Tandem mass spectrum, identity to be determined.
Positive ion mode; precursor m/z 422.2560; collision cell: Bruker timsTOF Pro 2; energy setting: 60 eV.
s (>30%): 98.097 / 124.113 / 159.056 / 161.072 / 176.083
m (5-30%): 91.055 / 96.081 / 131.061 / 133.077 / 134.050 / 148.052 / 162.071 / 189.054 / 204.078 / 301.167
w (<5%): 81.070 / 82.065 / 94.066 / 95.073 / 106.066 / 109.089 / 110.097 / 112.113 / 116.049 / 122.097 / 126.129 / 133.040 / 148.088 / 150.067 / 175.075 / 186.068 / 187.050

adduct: [M+H]+
neutral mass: 421.2478
precursor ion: C24H32N5O2+
fragments: 301.167 C16H21N4O2+; 204.078 C10H10N3O2+; 176.083 C9H10N3O+; 148.052 C7H6N3O+; 133.077 C8H9N2+; 124.113 C8H14N+; 98.097 C6H12N+; 91.055 C7H7+
diagnostic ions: 91.055 = benzyl/tropylium
formula: C24H31N5O2
rdbe: 12
groups: amide; tertiary amine; benzene ring; piperidine; imidazole
smiles: C1CC(CN(C)Cc2ccccc2)CCN1C(C)C(=O)Nc1ccc2[nH]c(=O)[nH]c2c1
